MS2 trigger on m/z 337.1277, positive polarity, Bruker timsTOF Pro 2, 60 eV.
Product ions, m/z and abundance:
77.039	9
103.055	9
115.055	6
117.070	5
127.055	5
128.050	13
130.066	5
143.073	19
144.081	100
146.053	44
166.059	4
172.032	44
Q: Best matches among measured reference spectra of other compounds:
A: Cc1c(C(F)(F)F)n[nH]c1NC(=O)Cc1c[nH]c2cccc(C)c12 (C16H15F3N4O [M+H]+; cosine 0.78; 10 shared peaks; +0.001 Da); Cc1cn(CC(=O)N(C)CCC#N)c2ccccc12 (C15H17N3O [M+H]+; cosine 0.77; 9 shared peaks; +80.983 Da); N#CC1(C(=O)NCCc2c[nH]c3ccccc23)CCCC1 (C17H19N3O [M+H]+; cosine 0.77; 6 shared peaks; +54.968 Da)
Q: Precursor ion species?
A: [M+H]+
Q: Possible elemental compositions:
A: C16H15F3N4O (+1.9 ppm), C14H12N10O (+2.6 ppm), C13H19F3N4OS (-8.2 ppm), C9H20F3N4O4P (+8.9 ppm); 68 CHNOPSFCl formulas within 10 ppm
Q: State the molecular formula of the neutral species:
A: C16H15F3N4O
Q: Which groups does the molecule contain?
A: amide, benzene ring, indole, pyrazole, trifluoromethyl
Q: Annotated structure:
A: Cn1nc(C(F)(F)F)cc1NC(=O)Cc1cn(C)c2ccccc12
